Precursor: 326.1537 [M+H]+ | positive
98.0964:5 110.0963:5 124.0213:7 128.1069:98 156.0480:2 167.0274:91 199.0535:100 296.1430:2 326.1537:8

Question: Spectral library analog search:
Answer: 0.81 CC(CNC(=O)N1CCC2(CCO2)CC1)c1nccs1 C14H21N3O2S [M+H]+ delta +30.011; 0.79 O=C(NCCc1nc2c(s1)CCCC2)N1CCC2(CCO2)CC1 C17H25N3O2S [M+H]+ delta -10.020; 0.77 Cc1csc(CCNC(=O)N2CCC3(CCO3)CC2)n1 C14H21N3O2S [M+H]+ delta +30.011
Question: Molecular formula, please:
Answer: C15H23N3O3S
Question: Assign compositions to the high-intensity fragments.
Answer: 199.0535 C8H11N2O2S+, 167.0274 C7H7N2OS+, 128.1069 C7H14NO+, 124.0213 C6H6NS+, 110.0963 C7H12N+, 98.0964 C6H12N+
Question: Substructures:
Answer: methoxy, urea, piperidine, thiazole
Question: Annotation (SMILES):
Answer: COC(C)c1nc(CNC(=O)N2CCC3(CCO3)CC2)cs1
Question: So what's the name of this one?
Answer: N-{[2-(1-methoxyethyl)-1,3-thiazol-4-yl]methyl}-1-oxa-7-azaspiro[3.5]nonane-7-carboxamide
Question: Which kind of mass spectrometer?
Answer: Orbitrap ID-X
Question: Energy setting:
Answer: NCE 20%
